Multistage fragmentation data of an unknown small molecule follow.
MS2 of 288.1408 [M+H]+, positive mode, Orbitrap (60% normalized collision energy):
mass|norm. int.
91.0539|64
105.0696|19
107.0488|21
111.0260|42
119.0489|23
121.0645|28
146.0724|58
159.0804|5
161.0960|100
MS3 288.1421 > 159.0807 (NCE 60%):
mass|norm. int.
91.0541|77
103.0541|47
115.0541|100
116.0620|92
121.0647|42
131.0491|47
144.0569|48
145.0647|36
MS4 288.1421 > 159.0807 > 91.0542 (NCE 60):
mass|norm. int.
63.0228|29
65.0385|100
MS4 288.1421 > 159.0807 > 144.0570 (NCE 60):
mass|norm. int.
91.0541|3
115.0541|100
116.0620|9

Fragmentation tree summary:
C17H22NOS+ -(C6H11NS)-> C11H11O+ -(C4H4O)-> C7H7+
C17H22NOS+ -(C6H11NS)-> C11H11O+ -(CH3)-> C10H8O+
Which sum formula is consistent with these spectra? C17H21NOS
Molecule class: Benzenoids > Tetralins
Inferred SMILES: COc1cccc2c1CCC(NCCc1cccs1)C2
